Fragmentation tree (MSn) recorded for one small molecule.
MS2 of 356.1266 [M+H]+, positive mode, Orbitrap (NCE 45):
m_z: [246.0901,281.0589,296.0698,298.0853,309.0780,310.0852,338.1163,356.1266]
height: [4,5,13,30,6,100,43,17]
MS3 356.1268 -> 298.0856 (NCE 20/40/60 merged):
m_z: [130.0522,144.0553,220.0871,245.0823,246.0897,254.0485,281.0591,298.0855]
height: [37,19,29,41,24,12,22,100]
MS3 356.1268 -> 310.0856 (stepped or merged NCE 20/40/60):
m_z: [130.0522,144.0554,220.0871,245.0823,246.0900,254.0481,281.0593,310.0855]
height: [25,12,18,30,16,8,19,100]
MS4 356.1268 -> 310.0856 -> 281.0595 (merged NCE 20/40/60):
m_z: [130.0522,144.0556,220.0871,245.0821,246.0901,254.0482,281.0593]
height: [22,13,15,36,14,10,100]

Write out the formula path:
C18H19ClN5O+ -(C3H6O)-> C15H13ClN5+
C18H19ClN5O+ -(C2H6O)-> C16H13ClN5+ -(CH3N)-> C15H10ClN4+
Q: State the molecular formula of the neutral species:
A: C18H18ClN5O
Q: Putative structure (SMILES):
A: OCCCNc1cc(-c2ccnc(Nc3cccc(Cl)c3)n2)ccn1
